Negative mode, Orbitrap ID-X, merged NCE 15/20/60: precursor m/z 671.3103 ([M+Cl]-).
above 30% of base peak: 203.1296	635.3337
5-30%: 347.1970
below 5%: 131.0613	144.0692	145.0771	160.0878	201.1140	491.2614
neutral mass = 636.3437
neutral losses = ClH (hydrogen chloride) to 635.3337
formula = C38H40N10
rdbe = 24
smiles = Cc1ccc2nc(CN(CCN(Cc3nc4ccc(C)cc4[nH]3)Cc3nc4ccc(C)cc4[nH]3)Cc3nc4ccc(C)cc4[nH]3)[nH]c2c1
